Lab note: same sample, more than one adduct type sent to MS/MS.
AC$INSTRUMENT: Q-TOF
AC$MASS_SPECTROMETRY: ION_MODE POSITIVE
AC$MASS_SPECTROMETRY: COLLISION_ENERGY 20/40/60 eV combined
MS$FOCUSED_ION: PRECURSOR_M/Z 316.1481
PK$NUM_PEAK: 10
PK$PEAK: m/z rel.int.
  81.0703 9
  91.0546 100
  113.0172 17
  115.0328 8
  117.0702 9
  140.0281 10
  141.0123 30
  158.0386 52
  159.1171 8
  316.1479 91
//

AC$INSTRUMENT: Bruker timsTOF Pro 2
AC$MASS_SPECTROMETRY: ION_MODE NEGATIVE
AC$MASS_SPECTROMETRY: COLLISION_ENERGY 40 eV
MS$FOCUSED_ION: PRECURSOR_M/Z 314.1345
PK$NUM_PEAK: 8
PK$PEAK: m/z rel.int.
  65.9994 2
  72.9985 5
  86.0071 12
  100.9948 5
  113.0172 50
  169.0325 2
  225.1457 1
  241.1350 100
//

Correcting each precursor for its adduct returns 315.1408 from 316.1481 as [M+H]+; 315.1418 from 314.1345 as [M-H]-.
{"formula": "C17H21N3OS", "fragments": "from the [M+H]+ precursor, 158.0386 C5H8N3OS+, 141.0123 C5H5N2OS+, 140.0281 C5H6N3S+, 113.0172 C4H5N2S+, 91.0546 C7H7+", "smiles": "Cc1nnc(CC(=O)NCC2(c3ccccc3)CCCC2)s1"}
